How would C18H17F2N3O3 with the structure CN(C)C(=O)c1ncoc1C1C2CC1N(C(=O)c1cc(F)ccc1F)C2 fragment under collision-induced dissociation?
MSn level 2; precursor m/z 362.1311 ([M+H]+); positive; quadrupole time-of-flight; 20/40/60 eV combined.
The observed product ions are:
106.0293 3 C6H4NO+
113.0201 22 C6H3F2+
134.0245 11
141.0158 100 C7H3F2O+
160.0401 3
179.0824 27
208.0577 2 C11H8F2NO+
317.0753 4 C16H11F2N2O3+
362.1320 40 C18H18F2N3O3+
